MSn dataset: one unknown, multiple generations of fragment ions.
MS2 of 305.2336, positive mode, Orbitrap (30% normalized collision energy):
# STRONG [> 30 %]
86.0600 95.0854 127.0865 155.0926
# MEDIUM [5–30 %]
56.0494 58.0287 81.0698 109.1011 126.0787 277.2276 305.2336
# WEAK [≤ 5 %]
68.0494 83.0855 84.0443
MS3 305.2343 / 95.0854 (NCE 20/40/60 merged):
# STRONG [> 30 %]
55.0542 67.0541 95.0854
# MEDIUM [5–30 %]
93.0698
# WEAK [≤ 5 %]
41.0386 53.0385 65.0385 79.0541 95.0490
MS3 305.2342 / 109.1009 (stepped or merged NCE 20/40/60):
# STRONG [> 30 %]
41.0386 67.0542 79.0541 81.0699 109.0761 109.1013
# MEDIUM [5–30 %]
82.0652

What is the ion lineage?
C17H29N4O+, minus C10H18N4O gives C7H11+
C17H29N4O+, minus C9H16N4O gives C8H13+
{"adduct": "[M+H]+", "formula": "C17H28N4O", "name": "(3R,4S)-N-{spiro[5.5]undecan-3-yl}-4-(1H-1,2,3-triazol-1-yl)oxolan-3-amine", "smiles": "c1cn(C2COCC2NC2CCC3(CCCCC3)CC2)nn1"}
